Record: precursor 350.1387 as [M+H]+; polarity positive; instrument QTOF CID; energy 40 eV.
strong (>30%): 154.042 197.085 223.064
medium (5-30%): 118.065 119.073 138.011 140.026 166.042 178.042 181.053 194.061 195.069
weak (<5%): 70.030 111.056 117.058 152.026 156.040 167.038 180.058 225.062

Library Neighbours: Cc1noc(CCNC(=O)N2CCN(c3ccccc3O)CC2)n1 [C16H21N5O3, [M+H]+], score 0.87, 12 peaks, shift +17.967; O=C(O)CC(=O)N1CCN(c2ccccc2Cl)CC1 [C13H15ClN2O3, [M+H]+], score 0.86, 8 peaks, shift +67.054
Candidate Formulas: C9H19F4N7OS (+1.8 ppm), C16H20ClN5O2 (+2.5 ppm), C9H22F3N7S2 (-4.6 ppm), C17H15N7O2 (+7.7 ppm), C13H21ClF5N3 (-8.6 ppm); 72 CHNOPSFCl formulas within 10 ppm
Formula: C16H20ClN5O2
Fragments: 223.064 C11H12ClN2O+, 197.085 C10H14ClN2+, 195.069 C10H12ClN2+, 181.053 C9H10ClN2+, 178.042 C10H9ClN+, 154.042 C8H9ClN+, 138.011 C7H5ClN+, 119.073 C8H9N+
Smiles: Cc1noc(CCNC(=O)N2CCN(c3ccccc3Cl)CC2)n1
